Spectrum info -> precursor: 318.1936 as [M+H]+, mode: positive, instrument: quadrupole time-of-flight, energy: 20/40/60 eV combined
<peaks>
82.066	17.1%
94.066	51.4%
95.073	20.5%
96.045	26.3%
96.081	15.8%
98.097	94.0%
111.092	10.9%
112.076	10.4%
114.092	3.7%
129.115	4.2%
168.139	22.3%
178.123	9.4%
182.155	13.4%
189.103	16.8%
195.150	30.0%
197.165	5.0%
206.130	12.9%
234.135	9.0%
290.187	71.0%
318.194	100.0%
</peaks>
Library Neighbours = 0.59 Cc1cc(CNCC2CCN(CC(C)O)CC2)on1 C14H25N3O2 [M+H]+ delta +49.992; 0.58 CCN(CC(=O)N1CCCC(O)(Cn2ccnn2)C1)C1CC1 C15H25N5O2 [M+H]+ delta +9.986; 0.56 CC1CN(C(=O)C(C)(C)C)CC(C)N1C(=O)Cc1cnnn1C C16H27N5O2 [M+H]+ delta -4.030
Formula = C16H23N5O2
Groups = amide; piperidine; furan
Name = 1-(4-{[5-(furan-2-yl)-2H-1,2,3,4-tetrazol-2-yl]methyl}piperidin-1-yl)-2,2-dimethylpropan-1-one
Smiles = CC(C)(C)C(=O)N1CCC(Cn2nnc(-c3ccco3)n2)CC1
